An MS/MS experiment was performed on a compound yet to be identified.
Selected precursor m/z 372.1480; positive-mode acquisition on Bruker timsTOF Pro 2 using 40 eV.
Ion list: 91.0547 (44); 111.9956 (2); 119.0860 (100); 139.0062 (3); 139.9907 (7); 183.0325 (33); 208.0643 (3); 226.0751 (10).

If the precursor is [M+H]+, then M = 372.1480 - 1.0073 = 371.1407 Da.
Taking C20H22ClN3O2 from the 76 candidates at 10 ppm (+1.8 ppm error, RDBE 11).
The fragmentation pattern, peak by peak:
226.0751 C10H13ClN3O+, loss of C10H10O
183.0325 C8H8ClN2O+, loss of C12H15NO
139.9907 C6H3ClNO+, loss of C14H20N2O
119.0860 C9H11+, loss of C11H12ClN3O2
The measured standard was 1-[4-(5-chloropyridine-2-carbonyl)piperazin-1-yl]-2-methyl-2-phenylpropan-1-one (C20H22ClN3O2), SMILES CC(C)(C(=O)N1CCN(C(=O)c2ccc(Cl)cn2)CC1)c1ccccc1.
